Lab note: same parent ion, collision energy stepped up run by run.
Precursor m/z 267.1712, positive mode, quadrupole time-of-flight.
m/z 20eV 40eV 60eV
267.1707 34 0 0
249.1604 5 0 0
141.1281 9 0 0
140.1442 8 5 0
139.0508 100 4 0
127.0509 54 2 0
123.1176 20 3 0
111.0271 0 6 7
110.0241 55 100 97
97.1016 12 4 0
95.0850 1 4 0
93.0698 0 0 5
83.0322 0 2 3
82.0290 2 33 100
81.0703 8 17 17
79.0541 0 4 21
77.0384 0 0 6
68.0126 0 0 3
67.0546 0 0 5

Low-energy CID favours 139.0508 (C6H7N2O2+), whereas high-energy CID favours 82.0290 (C4H4NO+).
Question: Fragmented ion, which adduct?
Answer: [M+H]+
Question: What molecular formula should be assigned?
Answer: C14H22N2O3
Question: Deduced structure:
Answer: O=C(Cc1ccon1)NCC1CCOC1C(C)(C)C
